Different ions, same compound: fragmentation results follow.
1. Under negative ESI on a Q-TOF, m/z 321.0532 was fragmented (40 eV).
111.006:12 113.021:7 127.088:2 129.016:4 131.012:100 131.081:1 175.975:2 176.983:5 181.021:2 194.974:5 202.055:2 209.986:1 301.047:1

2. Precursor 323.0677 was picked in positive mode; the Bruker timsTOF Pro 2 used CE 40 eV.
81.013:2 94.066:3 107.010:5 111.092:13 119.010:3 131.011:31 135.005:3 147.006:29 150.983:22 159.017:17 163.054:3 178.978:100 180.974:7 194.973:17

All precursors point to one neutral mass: 322.0605 from 321.0532 as [M-H]-; 322.0604 from 323.0677 as [M+H]+.
1. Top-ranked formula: C12H13F3N2O3S
2. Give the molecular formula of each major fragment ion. from the [M+H]+ precursor, 194.973 C6H2F3O2S+, 178.978 C6H2F3OS+, 150.983 C5H2F3S+, 131.011 C6H2F3+, 111.092 C6H11N2+
3. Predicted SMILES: CC1(C)CNC(=O)C1NS(=O)(=O)c1ccc(F)c(F)c1F
